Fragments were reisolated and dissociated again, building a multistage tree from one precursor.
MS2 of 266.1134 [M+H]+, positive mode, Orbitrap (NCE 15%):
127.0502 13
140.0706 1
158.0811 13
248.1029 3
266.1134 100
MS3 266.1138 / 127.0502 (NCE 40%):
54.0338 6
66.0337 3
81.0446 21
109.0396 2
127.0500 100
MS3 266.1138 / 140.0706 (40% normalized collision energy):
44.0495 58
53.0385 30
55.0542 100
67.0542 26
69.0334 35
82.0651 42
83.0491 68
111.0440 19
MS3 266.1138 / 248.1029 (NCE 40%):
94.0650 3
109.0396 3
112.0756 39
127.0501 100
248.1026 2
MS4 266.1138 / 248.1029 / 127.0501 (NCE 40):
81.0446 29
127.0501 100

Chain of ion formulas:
C12H16N3O4+, minus C5H6N2O2 gives C7H10NO2+
C12H16N3O4+, minus H2O gives C12H14N3O3+
1. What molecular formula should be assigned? C12H15N3O4
2. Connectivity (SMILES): Cc1nc(C(=O)N2CC3COCC3(C(=O)O)C2)c[nH]1
